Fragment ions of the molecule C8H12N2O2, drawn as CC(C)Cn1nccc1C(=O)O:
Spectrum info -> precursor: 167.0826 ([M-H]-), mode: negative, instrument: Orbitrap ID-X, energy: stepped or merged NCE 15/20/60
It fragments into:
30-100%	67.0298	96.0815	123.0925
5-30%	167.0823
0-5%	40.0189	41.9982	54.0345
